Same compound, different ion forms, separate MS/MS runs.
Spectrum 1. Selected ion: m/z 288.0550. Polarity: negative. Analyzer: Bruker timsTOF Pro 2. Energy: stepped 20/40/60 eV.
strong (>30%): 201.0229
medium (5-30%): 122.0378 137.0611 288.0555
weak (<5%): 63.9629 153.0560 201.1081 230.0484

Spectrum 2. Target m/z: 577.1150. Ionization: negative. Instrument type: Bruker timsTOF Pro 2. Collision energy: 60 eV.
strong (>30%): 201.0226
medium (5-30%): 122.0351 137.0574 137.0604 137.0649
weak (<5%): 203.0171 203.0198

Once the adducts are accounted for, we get 289.0623 from 288.0550 as [M-H]-, 289.0611 from 577.1150 as [2M-H]-.
{"formula": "C11H15NO6S", "fragments": "from the [M-H]- precursor, 201.0229 C8H9O4S-, 137.0611 C8H9O2-, 122.0378 C7H6O2-", "smiles": "COc1cc(OC)cc(S(=O)(=O)N(C)CC(=O)O)c1"}
